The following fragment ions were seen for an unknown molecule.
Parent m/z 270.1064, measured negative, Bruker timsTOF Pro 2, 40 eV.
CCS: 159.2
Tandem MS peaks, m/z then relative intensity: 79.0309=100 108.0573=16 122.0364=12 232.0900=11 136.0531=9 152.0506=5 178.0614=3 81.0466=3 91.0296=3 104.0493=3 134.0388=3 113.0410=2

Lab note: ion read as [M-H]-, so M = 270.1064 + 1.0073 = 271.1137 Da.
10 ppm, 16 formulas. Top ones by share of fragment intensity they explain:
C13H19FNO2P -0.2 ppm, 94%
C12H15F2N3O2 +1.6 ppm, 97%
C15H14FN3O +5.9 ppm, 97%
The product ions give C12H15F2N3O2 and C15H14FN3O the same support; formula: C12H15F2N3O2 (+1.6 ppm, RDBE 6).
Working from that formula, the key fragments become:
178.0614 C8H8N3O2-, loss of C4H6F2
122.0364 C5H4N3O-, loss of C7H10F2O
108.0573 C5H6N3-, loss of C7H8F2O2
Substructure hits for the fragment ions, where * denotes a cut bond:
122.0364 *NC(=O)c1cnccn1
Solution: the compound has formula C12H15F2N3O2 and SMILES O=C(NCC1(O)CCC(F)(F)CC1)c1cnccn1.
